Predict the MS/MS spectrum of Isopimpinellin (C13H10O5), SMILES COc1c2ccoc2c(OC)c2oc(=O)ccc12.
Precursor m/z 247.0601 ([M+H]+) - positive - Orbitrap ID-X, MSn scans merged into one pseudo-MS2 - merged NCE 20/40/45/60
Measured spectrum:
tall (> 30 %): 217.0135	247.0608
medium (5–30 %): 51.0230	67.0179	77.0386	95.0128	95.0492	105.0335	133.0285	143.0128	161.0235	189.0185	232.0371
short (≤ 5 %): 77.0022	159.0068	163.0028	171.0080
